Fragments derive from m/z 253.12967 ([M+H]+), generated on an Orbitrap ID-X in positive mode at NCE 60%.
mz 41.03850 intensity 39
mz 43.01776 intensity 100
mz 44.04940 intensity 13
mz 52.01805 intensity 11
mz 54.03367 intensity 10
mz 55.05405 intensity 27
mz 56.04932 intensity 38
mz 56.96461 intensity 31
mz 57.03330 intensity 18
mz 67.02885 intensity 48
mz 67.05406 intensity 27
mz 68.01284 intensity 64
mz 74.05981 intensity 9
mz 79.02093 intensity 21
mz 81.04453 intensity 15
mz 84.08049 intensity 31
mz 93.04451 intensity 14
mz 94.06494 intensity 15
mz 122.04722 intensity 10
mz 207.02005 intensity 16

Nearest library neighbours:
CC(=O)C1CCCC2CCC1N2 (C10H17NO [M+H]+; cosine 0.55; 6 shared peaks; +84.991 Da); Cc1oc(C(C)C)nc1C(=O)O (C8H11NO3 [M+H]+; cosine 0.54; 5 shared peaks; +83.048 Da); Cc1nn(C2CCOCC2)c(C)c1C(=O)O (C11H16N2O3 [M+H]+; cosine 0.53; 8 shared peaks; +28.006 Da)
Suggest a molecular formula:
C11H16N4O3
Determine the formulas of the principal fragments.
68.01284 C3H2NO+, 67.05406 C5H7+, 67.02885 C3H3N2+, 57.03330 C3H5O+, 56.04932 C3H6N+, 55.05405 C4H7+, 43.01776 C2H3O+, 41.03850 C3H5+
Best-matching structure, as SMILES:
CC1(Cn2cc(C(=O)NC3COC3)nn2)COC1
